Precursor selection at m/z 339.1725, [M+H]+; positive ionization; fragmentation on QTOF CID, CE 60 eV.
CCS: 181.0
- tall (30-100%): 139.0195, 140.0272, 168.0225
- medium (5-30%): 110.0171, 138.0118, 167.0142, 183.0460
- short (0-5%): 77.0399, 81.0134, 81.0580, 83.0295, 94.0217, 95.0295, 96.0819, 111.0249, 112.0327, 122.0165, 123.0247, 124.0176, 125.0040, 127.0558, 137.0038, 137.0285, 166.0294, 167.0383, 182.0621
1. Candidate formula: C17H23FN2O4
2. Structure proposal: COc1ccc(F)c(C(=O)N2CCOC3CCN(C)CC32)c1OC
